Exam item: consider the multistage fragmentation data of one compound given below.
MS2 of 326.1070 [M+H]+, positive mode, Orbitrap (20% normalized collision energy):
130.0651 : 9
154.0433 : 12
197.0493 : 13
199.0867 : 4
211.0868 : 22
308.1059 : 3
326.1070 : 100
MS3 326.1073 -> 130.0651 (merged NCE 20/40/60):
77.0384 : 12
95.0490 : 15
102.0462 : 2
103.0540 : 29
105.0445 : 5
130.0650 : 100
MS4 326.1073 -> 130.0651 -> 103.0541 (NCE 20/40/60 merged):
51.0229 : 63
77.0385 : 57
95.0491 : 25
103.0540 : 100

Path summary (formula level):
C16H16N5OS+ -(C7H8N4OS)-> C9H8N+ -(CHN)-> C8H7+
Anyone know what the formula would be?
C16H15N5OS
Structural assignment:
c1cc2ccccc2nc1C(=O)NC1CN(c2nnc(C)s2)C1
